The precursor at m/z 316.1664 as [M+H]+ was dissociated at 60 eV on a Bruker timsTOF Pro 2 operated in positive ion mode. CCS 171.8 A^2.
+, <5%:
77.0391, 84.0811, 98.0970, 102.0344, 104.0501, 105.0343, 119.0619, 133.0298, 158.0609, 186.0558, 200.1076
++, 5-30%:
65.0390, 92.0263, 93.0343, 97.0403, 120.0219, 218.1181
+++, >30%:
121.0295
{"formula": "C17H21N3O3", "smiles": "Cc1nc(COc2ccccc2C(=O)N2CCC(C)CC2)no1"}
